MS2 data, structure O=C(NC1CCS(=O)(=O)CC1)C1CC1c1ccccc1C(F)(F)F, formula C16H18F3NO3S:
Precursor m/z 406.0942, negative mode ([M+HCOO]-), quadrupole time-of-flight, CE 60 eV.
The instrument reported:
125.0402,100 "C10H5-"
211.0366,67
168.0456,48
185.0578,32 "C10H8F3-"
63.9616,24 "O2S-"
145.0466,24
145.0267,20 "C7H4F3-"
165.0525,18 "C10H7F2-"
117.9982,14
186.0360,11 "C11H5FNO-"
208.0756,11
139.0429,9
167.0374,8
188.0500,7
183.0814,6 "C13H11O-"
140.0506,5 "C10H6N-"
CCS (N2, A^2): 190.1
